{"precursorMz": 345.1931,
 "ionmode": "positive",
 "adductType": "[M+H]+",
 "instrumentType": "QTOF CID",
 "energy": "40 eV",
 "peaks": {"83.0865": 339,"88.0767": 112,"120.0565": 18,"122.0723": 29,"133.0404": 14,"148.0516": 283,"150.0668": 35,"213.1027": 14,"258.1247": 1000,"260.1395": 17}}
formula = C18H24N4O3
smiles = O=c1[nH]cc(CN2CCOCC2)cc1-c1noc(C2CCCCC2)n1
